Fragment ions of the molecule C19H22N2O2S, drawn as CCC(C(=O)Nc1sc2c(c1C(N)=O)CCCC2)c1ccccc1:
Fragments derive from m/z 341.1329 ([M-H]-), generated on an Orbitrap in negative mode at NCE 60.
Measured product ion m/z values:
**LARGE [above 30% of base peak]** 41.9980 [CNO-]; 125.0426; 150.0010 [C7H4NOS-]; 152.0528 [C8H10NS-]; 161.0715; 178.0322 [C9H8NOS-]
